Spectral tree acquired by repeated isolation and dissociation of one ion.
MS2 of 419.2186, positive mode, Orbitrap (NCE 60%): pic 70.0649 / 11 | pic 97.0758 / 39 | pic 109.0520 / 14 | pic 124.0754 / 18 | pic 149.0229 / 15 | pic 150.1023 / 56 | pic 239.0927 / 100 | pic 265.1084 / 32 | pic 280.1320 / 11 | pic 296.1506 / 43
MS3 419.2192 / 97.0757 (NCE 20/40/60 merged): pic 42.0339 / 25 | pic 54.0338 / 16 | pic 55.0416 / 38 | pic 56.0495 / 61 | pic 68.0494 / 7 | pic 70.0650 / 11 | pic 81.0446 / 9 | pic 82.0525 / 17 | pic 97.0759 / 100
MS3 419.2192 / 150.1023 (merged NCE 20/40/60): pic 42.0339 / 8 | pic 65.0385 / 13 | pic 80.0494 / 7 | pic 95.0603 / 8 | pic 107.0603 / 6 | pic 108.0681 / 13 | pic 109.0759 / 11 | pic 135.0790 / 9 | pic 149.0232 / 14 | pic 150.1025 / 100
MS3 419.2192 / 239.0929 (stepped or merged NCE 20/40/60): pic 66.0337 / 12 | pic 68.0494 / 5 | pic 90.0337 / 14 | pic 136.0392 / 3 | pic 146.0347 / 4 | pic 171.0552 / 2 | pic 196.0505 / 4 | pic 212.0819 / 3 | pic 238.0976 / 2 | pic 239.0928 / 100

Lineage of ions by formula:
C23H27N6O2+, minus C18H18N4O2 gives C5H9N2+
C23H27N6O2+, minus C15H15N3O2 gives C8H12N3+
C23H27N6O2+, minus C10H16N2O gives C13H11N4O+
1. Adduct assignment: [M+H]+
2. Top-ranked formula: C23H26N6O2
3. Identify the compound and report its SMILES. COc1ccccc1NC(=O)Nc1cccc(-c2ccc(N3CCN(C)CC3)nn2)c1
